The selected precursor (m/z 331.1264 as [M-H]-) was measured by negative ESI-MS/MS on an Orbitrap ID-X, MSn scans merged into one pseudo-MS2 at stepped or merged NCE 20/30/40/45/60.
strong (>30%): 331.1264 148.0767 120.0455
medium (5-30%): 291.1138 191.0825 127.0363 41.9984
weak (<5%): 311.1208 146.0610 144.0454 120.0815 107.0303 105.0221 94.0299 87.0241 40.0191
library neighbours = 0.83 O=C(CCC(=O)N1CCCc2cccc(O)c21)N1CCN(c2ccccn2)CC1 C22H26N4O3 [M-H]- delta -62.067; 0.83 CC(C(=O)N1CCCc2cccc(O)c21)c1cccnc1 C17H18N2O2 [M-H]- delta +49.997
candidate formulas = C18H18F2N2O2 (+0.1 ppm), C12H20N4O7 (+1.4 ppm), C10H25N2O8P (-3.5 ppm); 32 CHNOPSFCl formulas within 5 ppm
formula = C18H18F2N2O2
smiles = Fc1c(F)cccc1CCNC(=O)c1cc(=O)[nH]c2c1CCCC2
